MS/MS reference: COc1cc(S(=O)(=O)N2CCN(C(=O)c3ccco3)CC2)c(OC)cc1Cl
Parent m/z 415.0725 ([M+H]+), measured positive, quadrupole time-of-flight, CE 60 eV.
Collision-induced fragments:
95.013 100
111.000 26
125.987 26
77.039 21
108.057 19
159.021 18
124.052 12
141.011 11
